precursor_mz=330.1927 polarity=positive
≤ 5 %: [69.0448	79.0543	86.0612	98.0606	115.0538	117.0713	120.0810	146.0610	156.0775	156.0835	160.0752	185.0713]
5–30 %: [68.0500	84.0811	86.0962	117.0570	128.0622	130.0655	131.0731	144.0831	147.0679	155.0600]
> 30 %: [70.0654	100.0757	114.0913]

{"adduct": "[M+H]+", "neutral_mass": "329.1852", "formula": "C17H23N5O2", "smiles": "Cc1cccc(C)c1NC(=O)c1cn(CCN2CCOCC2)nn1", "instrument": "Bruker timsTOF Pro 2", "collision_energy": "60 eV", "ccs": "192.5"}
